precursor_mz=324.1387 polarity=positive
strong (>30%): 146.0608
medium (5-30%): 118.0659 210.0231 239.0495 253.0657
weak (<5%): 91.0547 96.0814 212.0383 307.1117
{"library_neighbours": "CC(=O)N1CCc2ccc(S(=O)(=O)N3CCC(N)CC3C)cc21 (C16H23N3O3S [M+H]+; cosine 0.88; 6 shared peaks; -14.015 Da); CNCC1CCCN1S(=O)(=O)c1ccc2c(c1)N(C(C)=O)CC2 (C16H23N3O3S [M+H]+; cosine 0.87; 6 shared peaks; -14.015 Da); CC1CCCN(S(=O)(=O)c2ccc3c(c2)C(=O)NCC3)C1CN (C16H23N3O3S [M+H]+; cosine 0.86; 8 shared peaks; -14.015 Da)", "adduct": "[M+H]+", "neutral_mass": "323.1304", "candidate_formulas": "C12H20ClF2N5O (-3.2 ppm), C15H21N3O3S (+3.3 ppm), C12H19F2N3O5 (+6.6 ppm), C14H20F3NO4 (-9.3 ppm); 41 CHNOPSFCl formulas within 10 ppm", "formula": "C15H21N3O3S", "precursor_ion": "C15H22N3O3S+", "fragments": "253.0657 C11H13N2O3S+, 239.0495 C10H11N2O3S+, 210.0231 C9H8NO3S+, 146.0608 C9H8NO+, 118.0659 C8H8N+", "smiles": "CC1CC(N)CCN1S(=O)(=O)c1ccc2c(c1)C(=O)NCC2", "instrument": "Bruker timsTOF Pro 2", "collision_energy": "40 eV", "ccs": "172.7"}
